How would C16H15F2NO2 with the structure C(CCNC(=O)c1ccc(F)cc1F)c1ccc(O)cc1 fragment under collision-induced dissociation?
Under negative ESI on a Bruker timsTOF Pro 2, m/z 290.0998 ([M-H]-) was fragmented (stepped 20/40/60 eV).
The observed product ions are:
Ion m/z  rel. int.  annotation
73.0080  7  C6H-
73.0105  2
93.0148  53  C6H2F-
113.0214  46  C6H3F2-
119.0501  13  C8H7O-
176.0722  100  C10H10NO2-
290.1006  21  C16H14F2NO2-
Ion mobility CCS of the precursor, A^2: 162.5
